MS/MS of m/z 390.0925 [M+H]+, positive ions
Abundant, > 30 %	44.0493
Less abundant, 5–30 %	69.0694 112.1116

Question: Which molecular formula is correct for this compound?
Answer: C16H24INO2
Question: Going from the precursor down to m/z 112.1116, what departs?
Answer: C9H11IO2
Question: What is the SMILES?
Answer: Cc1ccc(OCCOCCNC2CCCC2)c(I)c1
Question: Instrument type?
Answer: Orbitrap ID-X
Question: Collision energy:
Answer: 60% (normalized)
